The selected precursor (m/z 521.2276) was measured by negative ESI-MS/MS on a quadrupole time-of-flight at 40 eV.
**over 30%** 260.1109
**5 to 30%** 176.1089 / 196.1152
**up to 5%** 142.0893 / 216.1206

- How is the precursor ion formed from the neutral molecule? [2M-H]-
- Monoisotopic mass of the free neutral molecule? 261.1176
- Neutral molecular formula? C12H17F2NO3
- What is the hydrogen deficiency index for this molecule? 4
- Molecular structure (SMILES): CC1CCCN(C(=O)C2CC(F)(F)C2)C1C(=O)O
